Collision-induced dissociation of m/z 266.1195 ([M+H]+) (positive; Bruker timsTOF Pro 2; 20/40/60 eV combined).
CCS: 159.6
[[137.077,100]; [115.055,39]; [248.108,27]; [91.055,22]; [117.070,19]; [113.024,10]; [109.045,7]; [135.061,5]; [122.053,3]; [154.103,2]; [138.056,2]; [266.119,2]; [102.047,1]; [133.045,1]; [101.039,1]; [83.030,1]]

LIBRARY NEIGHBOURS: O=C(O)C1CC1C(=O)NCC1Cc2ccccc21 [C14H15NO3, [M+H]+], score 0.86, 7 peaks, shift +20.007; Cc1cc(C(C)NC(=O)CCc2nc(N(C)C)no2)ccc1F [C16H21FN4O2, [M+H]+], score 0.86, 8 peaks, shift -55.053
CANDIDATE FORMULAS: C9H20ClN5S (-2.2 ppm), C14H16FNO3 (+3.0 ppm), C11H21Cl2N3 (+3.7 ppm), C9H17ClFN5O (+6.3 ppm), C9H19N3O4S (+9.8 ppm); 17 CHNOPSFCl formulas within 10 ppm
FORMULA: C14H16FNO3
PRECURSOR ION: C14H17FNO3+
FRAGMENTS: 248.108 C14H15FNO2+; 137.077 C9H10F+; 115.055 C9H7+
DIAGNOSTIC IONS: 109.045 = fluorobenzyl; 91.055 = benzyl/tropylium
GROUPS: carboxylic acid, amide, benzene ring, aryl fluoride
SMILES: Cc1cc(F)ccc1CCNC(=O)C1CC1C(=O)O
